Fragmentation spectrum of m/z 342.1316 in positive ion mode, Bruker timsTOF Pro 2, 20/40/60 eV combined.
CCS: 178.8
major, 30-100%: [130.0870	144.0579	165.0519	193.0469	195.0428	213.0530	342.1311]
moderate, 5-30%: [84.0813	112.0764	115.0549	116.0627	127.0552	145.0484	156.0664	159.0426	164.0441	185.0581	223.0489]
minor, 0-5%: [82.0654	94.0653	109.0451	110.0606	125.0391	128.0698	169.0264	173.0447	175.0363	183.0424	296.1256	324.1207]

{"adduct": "[M+H]+", "formula": "C17H18F3NO3", "diagnostic_ions": "84.0813 = tetrahydropyridinium (piperidine type)", "smiles": "C1CC(C(=O)O)CCN1C(=O)C1CC1c1cccc(C(F)(F)F)c1"}
